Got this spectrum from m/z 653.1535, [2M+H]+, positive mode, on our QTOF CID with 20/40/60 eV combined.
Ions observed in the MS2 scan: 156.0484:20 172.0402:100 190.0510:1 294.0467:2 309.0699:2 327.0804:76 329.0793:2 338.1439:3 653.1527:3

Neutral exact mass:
326.0725
What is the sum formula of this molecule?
C17H14N2O3S
Precursor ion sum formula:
C34H29N4O6S2+
Label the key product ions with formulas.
172.0402 C10H6NO2+, 156.0484 C7H10NOS+
Substructures:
amide; benzene ring; pyridine
Give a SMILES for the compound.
CS(=O)c1cccc(NC(=O)c2c[nH]c3ccccc3c2=O)c1
Record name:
N-(3-methanesulfinylphenyl)-4-oxo-1,4-dihydroquinoline-3-carboxamide
